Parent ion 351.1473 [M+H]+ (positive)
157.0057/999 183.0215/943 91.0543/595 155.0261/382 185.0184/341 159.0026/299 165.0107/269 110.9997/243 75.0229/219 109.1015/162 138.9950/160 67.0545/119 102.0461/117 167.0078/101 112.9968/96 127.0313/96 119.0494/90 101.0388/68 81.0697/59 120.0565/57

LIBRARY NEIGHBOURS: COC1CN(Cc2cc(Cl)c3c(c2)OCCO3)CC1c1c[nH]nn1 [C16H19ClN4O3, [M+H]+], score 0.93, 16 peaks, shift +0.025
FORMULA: C18H23ClN2O3
FRAGMENTS: 183.0215 C9H8ClO2+, 157.0057 C7H6ClO2+, 91.0543 C7H7+
SMILES: O=C(NCc1cc(Cl)c2c(c1)OCCO2)N1CCC2(CCCC2)C1
INSTRUMENT: Bruker timsTOF Pro 2
COLLISION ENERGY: 60 eV
CCS: 188.3
